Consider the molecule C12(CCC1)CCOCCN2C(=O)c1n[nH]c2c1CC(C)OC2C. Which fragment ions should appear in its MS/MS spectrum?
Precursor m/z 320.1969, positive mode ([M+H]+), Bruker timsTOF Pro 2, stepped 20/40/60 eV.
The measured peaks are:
77.040	2	C6H5+
79.055	3	C6H7+
81.071	3	C6H9+
134.072	17	C7H8N3+
135.056	43	C7H7N2O+
178.098	25	C9H12N3O+
179.083	80	C9H11N2O2+
197.092	4
222.124	58	C11H16N3O2+
240.135	100	C11H18N3O3+
252.135	4	C12H18N3O3+
320.197	11	C17H26N3O3+
